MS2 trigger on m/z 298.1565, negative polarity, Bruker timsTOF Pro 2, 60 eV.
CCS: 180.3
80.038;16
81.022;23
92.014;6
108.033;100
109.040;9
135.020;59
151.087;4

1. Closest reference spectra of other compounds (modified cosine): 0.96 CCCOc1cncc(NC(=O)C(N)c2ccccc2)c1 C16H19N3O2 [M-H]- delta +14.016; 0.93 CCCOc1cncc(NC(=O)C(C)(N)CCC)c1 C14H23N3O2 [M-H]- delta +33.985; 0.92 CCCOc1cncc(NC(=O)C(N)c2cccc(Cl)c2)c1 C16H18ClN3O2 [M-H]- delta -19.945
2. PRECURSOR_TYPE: [M-H]-
3. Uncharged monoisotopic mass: 299.1634
4. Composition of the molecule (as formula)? C17H21N3O2
5. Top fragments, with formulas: 135.020 C6H3N2O2-; 108.033 C5H4N2O-; 80.038 C4H4N2-
6. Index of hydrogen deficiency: 9
7. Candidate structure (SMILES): CCCOc1cncc(NC(=O)C(C)(N)c2ccccc2)c1
8. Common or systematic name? 2-amino-2-phenyl-N-(5-propoxypyridin-3-yl)propanamide
